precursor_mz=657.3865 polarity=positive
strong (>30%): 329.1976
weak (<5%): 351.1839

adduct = [2M+H]+
formula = C18H24N4O2
rdbe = 9
instrument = Bruker timsTOF Pro 2
collision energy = 20 eV
ccs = 262.7
